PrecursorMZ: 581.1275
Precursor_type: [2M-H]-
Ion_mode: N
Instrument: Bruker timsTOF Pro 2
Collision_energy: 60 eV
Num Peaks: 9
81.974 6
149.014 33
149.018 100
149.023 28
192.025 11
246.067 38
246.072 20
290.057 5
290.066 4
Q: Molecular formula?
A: C13H13N3O3S
Q: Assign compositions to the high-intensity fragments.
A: 192.025 C8H6N3OS-, 149.018 C7H5N2S-
Q: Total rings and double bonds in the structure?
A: 9
Q: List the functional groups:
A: carboxylic acid, amide, pyridine, pyrrolidine
Q: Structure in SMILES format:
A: Cc1nsc2ncc(C(=O)N3CCC(C(=O)O)C3)cc12
